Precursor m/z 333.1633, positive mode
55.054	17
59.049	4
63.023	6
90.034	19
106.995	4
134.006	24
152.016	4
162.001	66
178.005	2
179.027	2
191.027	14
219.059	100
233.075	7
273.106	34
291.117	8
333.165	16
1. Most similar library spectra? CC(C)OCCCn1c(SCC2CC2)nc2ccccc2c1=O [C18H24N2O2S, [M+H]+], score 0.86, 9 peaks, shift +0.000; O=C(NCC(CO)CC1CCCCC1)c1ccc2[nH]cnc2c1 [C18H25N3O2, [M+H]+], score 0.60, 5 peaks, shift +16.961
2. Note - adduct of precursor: [M+H]+
3. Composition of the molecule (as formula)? C18H24N2O2S
4. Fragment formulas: 273.106 C15H17N2OS+, 219.059 C11H11N2OS+, 162.001 C8H4NOS+
5. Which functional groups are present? amide; nitrile; thiophene
6. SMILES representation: CC(C)(C)C1CCc2c(sc(NC(=O)C3CCCO3)c2C#N)C1
7. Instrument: Orbitrap ID-X, MSn scans merged into one pseudo-MS2
8. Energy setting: NCE 20/30/40/60 merged
